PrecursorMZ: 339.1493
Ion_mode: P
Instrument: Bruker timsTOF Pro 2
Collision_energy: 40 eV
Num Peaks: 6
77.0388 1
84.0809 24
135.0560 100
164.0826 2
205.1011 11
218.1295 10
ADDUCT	[M+H]+
FORMULA	C15H22N4O3S
SMILES	O=C(c1n[nH]c2c1CCC2)N1CCCC(N2CCCS2(=O)=O)C1
